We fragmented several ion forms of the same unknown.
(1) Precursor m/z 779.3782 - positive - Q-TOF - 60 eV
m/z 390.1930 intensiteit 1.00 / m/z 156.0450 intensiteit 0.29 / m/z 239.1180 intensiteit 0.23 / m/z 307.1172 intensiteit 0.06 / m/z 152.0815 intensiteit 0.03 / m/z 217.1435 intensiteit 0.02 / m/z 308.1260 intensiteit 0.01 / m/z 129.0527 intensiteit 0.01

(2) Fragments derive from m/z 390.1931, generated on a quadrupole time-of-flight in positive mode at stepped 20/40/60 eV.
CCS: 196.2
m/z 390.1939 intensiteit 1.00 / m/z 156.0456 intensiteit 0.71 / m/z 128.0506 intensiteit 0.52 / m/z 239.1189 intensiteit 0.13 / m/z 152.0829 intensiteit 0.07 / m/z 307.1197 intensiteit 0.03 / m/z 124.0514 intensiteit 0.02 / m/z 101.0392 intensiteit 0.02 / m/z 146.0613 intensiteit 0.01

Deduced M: 389.1855 from 779.3782 as [2M+H]+, 389.1858 from 390.1931 as [M+H]+.
formula	C22H23N5O2
fragments	from the [M+H]+ precursor, 307.1197 C17H15N4O2+; 239.1189 C15H15N2O+; 156.0456 C10H6NO+; 152.0829 C7H10N3O+; 128.0506 C9H6N+
smiles	n1cc(N2CCC2)cc(=O)n1C1CCCN(C(=O)c2cncc3ccccc23)C1
name	5-(azetidin-1-yl)-2-[1-(isoquinoline-4-carbonyl)piperidin-3-yl]-2,3-dihydropyridazin-3-one
